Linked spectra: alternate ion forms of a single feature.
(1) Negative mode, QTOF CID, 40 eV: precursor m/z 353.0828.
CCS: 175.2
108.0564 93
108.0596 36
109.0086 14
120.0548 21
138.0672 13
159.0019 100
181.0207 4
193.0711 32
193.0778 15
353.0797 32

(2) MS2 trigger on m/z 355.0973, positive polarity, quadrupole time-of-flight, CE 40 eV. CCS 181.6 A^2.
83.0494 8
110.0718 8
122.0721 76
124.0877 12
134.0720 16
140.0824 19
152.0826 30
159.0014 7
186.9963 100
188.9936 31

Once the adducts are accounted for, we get 354.0901 from 353.0828 as [M-H]-; 354.0900 from 355.0973 as [M+H]+.
Give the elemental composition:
C15H16ClFN4O3
Fragment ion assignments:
from the [M-H]- precursor, 159.0019 C7H5ClFO-; 138.0672 C6H8N3O-; 120.0548 C6H6N3-; 108.0564 C5H6N3-
Structure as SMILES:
COc1cc(Cl)c(F)c(C(=O)NCC2CCOC2c2ncn[nH]2)c1
